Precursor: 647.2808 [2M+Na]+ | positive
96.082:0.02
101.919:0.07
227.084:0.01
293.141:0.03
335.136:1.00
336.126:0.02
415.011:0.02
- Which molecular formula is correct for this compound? C16H19F3N2O
- rdbe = 7
- Proposed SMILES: O=C(NCCC1CC2CCC1C2)c1cccnc1C(F)(F)F
- Instrument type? Bruker timsTOF Pro 2
- Collision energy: 60 eV
- Collision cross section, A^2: 254.7
